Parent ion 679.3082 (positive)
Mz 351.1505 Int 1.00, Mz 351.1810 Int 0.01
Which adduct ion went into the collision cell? [2M+Na]+
Neutral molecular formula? C16H22F2N2O3
Instrument: Bruker timsTOF Pro 2
CE: 20 eV
Collision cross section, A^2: 244.5
